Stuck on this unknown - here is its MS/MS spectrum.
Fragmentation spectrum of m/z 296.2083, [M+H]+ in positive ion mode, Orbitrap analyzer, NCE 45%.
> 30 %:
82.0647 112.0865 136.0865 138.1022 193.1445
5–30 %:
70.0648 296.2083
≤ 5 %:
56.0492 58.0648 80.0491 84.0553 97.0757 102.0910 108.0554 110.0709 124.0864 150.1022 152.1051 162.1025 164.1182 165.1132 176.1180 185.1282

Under [M+H]+, neutral M equals 296.2083 - 1.0073 = 295.2010 Da.
Candidates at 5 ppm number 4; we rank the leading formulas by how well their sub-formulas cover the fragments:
C14H25N5O2 +0.7 ppm, 99%
C11H26FN5O3 -3.2 ppm, 4%
C9H26ClN9 +3.6 ppm, 4%
C12H30N3O3P -4.9 ppm, 4%
Result: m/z 193.1445 explained (C10H17N4+, C14H25N5O2); not explained (C9H26ClN9).
Fragment-based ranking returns C14H25N5O2; error = +0.7 ppm, RDBE = 5.
Diagnostic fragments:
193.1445 C10H17N4+, loss of C4H9NO2
138.1022 C7H12N3+, loss of C7H14N2O2
136.0865 C7H10N3+, loss of C7H16N2O2
124.0864 C6H10N3+, loss of C8H16N2O2
112.0865 C5H10N3+, loss of C9H16N2O2
110.0709 C5H8N3+, loss of C9H18N2O2
82.0647 C5H8N+, loss of C9H18N4O2
80.0491 C5H6N+, loss of C9H20N4O2
70.0648 C4H8N+, loss of C10H18N4O2
Substructure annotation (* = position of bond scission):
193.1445 *CN1CCN(c2nccn2CC)CC1
112.0865 *N(*)c1nccn1CC
110.0709 *N(*)c1nccn1CC
Correct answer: CCn1ccnc1N1CCN(CC(=O)NCCOC)CC1 with formula C14H25N5O2
